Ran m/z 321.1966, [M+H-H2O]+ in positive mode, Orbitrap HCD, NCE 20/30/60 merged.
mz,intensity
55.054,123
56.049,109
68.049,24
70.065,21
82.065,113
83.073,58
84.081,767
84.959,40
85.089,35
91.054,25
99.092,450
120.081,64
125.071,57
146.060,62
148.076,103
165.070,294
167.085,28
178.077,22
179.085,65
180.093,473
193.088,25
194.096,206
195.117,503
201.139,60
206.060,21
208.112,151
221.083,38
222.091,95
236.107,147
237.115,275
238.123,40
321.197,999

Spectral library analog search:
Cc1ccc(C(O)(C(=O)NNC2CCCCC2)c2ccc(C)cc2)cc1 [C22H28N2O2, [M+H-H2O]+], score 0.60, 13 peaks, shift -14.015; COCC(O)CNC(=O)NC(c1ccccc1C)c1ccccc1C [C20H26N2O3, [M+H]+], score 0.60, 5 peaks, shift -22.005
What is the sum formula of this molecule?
C21H26N2O2
What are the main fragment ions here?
195.117 C15H15+; 180.093 C14H12+; 165.070 C13H9+; 99.092 C5H11N2+; 84.081 C5H10N+
Class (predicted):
Benzene and substituted derivatives / Diphenylmethanes
Tentative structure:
c1c(C)cccc1C(O)(C(=O)NN1CCCCC1)c1cccc(C)c1
What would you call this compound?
2-hydroxy-2,2-bis(3-methylphenyl)-N-(1-piperidinyl)acetamide
